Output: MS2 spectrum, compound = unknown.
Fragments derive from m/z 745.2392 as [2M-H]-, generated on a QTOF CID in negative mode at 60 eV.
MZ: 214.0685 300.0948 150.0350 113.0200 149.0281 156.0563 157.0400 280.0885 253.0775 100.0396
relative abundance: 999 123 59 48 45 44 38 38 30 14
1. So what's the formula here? C19H17F2N3O3
2. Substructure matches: carboxylic acid; amide; benzene ring; pyridine; aryl fluoride
3. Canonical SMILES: O=C(O)CCN(Cc1cccc(F)c1F)C(=O)Cc1c[nH]c2ncccc12
